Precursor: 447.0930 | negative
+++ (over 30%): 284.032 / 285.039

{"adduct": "[M-H]-", "neutral_mass": "448.1006", "formula": "C21H20O11", "precursor_ion": "C21H19O11-", "rdbe": "12", "name": "Cynaroside", "smiles": "O=c1cc(-c2ccc(O)c(O)c2)oc2cc(OC3OC(CO)C(O)C(O)C3O)cc(O)c12", "instrument": "Orbitrap ID-X", "collision_energy": "45% (normalized)"}
